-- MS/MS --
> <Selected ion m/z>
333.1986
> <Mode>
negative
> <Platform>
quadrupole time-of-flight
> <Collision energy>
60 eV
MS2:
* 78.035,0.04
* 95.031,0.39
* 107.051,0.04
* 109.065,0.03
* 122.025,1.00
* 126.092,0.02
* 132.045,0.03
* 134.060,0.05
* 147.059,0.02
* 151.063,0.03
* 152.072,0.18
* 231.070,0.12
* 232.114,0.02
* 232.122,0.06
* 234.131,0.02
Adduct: [M-H]-
Precursor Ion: C19H26FN2O2-
Formula: C19H27FN2O2
Smiles: O=C(CC1(C(=O)NCc2ccc(F)cc2)CCCC1)NC(C)(C)C
